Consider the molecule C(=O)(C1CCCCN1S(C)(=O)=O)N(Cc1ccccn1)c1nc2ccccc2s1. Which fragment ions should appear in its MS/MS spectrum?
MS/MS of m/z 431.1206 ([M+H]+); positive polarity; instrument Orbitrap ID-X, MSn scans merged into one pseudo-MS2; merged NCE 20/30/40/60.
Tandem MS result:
mz,intensity
84.0807,100
162.0583,90
242.0747,59
225.0482,40
56.0494,31
431.1203,25
110.0600,24
92.0494,13
65.0385,12
93.0573,10
224.0405,9
150.0246,7
55.0416,6
55.0542,6
78.9848,5
83.0729,5
42.0338,3
124.0215,2
67.0541,2
